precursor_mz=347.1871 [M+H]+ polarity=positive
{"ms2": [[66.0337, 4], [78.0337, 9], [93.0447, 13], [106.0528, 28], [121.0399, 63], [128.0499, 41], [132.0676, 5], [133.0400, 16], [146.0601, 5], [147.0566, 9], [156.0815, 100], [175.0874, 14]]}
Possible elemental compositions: C21H22N4O (+1.3 ppm), C11H23FN10S (-3.9 ppm), C20H27ClN2O (-4.0 ppm), C17H30O5S (-4.5 ppm), C15H27ClN4O3 (+7.7 ppm); 44 CHNOPSFCl formulas within 10 ppm
Chemical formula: C21H22N4O
Annotated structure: O=C(NCCc1ccc2ccccc2n1)c1ccc(NCC2CC2)nc1
Instrument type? Bruker timsTOF Pro 2
Energy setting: 60 eV
CCS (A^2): 193.2
